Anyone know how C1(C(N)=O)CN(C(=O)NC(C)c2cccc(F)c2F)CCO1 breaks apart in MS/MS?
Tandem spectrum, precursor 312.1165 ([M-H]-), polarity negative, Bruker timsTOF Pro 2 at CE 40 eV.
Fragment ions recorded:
72.0089:68 74.0247:194 86.0249:47 93.0465:39 95.0247:57 111.0567:154 129.0673:999 130.0507:68
